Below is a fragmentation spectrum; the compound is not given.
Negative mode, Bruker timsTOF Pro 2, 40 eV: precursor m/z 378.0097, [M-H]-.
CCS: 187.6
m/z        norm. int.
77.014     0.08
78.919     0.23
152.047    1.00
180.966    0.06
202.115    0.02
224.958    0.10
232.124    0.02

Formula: C15H14BrN3O4
Name: 3-(4-bromophenyl)-3-[(6-methoxypyridazin-3-yl)formamido]propanoic acid
Smiles: c1(C(CC(=O)O)NC(=O)c2ccc(OC)nn2)ccc(Br)cc1
